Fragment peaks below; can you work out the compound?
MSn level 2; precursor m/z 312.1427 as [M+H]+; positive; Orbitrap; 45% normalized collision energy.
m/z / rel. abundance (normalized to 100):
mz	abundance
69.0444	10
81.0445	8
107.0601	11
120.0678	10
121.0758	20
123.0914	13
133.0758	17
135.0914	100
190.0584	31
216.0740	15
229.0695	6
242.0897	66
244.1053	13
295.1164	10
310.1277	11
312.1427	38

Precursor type [M+H]+; M(neutral) = 312.1427 - 1.0073 = 311.1354 Da.
The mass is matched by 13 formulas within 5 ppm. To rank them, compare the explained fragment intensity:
C14H16F3N5 -1.1 ppm, 100%
C11H17F4N5O -4.8 ppm, 63%
C11H17N7O4 +3.9 ppm, 56%
C9H22N5O5P -1.4 ppm, 54%
Fragment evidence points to C14H16F3N5; deviation -1.1 ppm, 8 rings plus double bonds.
Assign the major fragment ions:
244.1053 C11H13F3N3+, loss of C3H4N2
242.0897 C11H11F3N3+, loss of C3H6N2
216.0740 C9H9F3N3+, loss of C5H8N2
190.0584 C7H7F3N3+, loss of C7H10N2
135.0914 C8H11N2+, loss of C6H6F3N3
133.0758 C8H9N2+, loss of C6H8F3N3
123.0914 C7H11N2+, loss of C7H6F3N3
121.0758 C7H9N2+, loss of C7H8F3N3
107.0601 C6H7N2+, loss of C8H10F3N3
Possible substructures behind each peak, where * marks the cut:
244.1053 *C1CCN(c2nc(C)cc(C(F)(F)F)n2)CC1
242.0897 *C1CCN(c2nc(C)cc(C(F)(F)F)n2)CC1
135.0914 *CCC(CC*)c1ncc[nH]1
133.0758 *CCC(CC*)c1ncc[nH]1
The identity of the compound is c1c(C)nc(N2CCC(c3ncc[nH]3)CC2)nc1C(F)(F)F, formula C14H16F3N5.
